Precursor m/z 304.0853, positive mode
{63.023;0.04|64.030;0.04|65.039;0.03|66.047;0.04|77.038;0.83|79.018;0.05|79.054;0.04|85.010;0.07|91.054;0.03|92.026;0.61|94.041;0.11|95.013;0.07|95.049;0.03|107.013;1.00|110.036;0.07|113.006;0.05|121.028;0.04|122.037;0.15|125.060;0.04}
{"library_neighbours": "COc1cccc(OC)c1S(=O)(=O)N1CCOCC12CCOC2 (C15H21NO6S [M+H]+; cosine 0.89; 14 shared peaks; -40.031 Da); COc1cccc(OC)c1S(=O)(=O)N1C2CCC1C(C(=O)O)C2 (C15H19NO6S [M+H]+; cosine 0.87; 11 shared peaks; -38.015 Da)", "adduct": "[M+H]+", "formula": "C12H17NO6S", "fragments": "122.037 C7H6O2+; 92.026 C6H4O+; 77.038 C6H5+", "smiles": "COc1cccc(OC)c1S(=O)(=O)N(C)CCC(=O)O", "instrument": "Bruker timsTOF Pro 2", "collision_energy": "60 eV", "ccs": "158.2"}
